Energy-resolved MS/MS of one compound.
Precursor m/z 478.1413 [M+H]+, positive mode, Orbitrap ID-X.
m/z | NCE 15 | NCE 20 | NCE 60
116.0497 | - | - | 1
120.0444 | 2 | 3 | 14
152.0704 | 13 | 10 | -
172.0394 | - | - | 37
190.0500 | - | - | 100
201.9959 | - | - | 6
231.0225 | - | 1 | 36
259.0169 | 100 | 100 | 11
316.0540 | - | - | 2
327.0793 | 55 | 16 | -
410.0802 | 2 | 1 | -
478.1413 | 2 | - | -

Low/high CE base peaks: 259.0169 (C12H7N2O3S+) / 190.0500 (C10H8NO3+).
1. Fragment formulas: 327.0793 C17H15N2O3S+; 259.0169 C12H7N2O3S+; 231.0225 C11H7N2O2S+; 190.0500 C10H8NO3+; 172.0394 C10H6NO2+; 152.0704 C8H10NO2+; 120.0444 C7H6NO+
2. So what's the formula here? C25H23N3O5S
3. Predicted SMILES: COC(=O)c1ccccc1NC(=O)CSc1nc2c(oc3ccccc32)c(=O)n1C1CCCC1
